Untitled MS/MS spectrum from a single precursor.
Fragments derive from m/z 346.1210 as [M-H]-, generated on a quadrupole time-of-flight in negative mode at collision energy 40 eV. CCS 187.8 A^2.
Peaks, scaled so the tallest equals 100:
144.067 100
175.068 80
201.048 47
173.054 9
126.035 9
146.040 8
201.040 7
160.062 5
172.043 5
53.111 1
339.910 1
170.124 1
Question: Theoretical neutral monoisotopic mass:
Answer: 347.1281
Question: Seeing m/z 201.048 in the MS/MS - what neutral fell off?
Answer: C6H11NO3
Question: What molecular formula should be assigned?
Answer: C17H18FN3O4
Question: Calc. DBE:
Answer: 10
Question: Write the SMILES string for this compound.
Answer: O=C(O)CC1CN(C(=O)Cc2ccn(-c3ccc(F)cc3)n2)CCO1
Question: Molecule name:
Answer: 2-(4-{2-[1-(4-fluorophenyl)-1H-pyrazol-3-yl]acetyl}morpholin-2-yl)acetic acid
